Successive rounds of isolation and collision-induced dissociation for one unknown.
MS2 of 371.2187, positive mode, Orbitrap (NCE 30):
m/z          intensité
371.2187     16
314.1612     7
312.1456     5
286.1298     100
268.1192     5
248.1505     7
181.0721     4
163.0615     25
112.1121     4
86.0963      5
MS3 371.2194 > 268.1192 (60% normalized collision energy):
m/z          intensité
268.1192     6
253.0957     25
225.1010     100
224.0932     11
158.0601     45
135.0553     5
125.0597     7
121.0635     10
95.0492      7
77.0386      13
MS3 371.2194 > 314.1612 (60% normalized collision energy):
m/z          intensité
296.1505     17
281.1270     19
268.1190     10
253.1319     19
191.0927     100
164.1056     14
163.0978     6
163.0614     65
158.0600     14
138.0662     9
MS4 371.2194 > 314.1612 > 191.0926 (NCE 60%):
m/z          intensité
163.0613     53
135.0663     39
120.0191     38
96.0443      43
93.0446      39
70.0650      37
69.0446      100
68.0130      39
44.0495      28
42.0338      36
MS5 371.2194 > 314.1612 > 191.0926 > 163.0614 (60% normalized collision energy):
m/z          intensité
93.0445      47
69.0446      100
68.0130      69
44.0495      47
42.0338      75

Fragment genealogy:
C19H27N6O2+ -(C5H13NO)-> C14H14N5O+
C19H27N6O2+ -(C3H7N)-> C16H20N5O2+ -(C7H9NO)-> C9H11N4O+ -(C2H4)-> C7H7N4O+
{"adduct": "[M+H]+", "formula": "C19H26N6O2", "smiles": "COc1ccc(NC(=O)c2cnc(N3CCN(C(C)C)CC3)nc2N)cc1"}
